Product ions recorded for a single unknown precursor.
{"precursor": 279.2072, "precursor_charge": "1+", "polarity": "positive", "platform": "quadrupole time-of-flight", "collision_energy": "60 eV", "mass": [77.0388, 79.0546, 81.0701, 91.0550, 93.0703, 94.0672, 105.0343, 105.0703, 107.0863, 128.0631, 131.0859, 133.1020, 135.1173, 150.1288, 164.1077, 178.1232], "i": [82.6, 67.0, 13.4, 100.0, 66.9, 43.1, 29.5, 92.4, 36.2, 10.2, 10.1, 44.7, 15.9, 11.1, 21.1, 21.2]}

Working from [M+H]+: M = 279.2072 - 1.0073 = 278.1999 Da.
Entry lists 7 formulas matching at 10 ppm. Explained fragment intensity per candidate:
C16H26N2O2 +1.8 ppm, 92%
C13H27FN2O3 -2.3 ppm, 6%
C11H27ClN6 +4.9 ppm, 8%
C9H23FN8O +7.3 ppm, 27%
The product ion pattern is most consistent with C16H26N2O2 (mass error +1.8 ppm, RDBE 5).
Sub-formulas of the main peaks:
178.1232 C11H16NO+, loss of C5H11NO
164.1077 C10H14NO+, loss of C6H13NO
135.1173 C10H15+, loss of C6H12N2O2
133.1020 C10H13+, loss of C6H14N2O2
94.0672 C6H8N+, loss of C10H19NO2
Substructures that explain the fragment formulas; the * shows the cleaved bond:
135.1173 *C12CC3CC(C1)CC(*)(C3)C2
133.1020 *C12CC3CC(C1)CC(*)(C3)C2
Best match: 3-acetamido-N-propyladamantane-1-carboxamide (C16H26N2O2), SMILES C12(C(=O)NCCC)CC3CC(CC(NC(C)=O)(C3)C1)C2
